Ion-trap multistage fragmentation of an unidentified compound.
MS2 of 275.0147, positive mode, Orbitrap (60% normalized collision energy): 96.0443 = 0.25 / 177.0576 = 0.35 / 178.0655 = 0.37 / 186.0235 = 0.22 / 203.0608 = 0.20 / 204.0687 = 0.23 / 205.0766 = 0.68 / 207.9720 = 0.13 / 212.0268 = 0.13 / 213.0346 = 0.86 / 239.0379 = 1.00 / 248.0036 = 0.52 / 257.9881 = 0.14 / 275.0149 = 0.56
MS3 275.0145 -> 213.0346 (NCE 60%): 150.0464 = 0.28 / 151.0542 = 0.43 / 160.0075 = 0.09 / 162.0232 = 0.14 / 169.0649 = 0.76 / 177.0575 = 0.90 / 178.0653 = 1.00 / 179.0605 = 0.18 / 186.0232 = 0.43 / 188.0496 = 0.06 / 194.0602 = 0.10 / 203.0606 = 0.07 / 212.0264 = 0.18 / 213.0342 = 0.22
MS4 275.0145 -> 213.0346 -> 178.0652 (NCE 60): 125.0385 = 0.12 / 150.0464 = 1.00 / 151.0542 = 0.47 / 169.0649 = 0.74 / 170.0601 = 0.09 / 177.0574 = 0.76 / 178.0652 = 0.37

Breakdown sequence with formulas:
C14H9Cl2N2+ -(CHClN)-> C13H8ClN+ -(Cl)-> C13H8N+
adduct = [M+H]+
formula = C14H8Cl2N2
class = Halobenzenes
smiles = N#CC(=Cc1cc(Cl)cc(Cl)c1)c1cccnc1
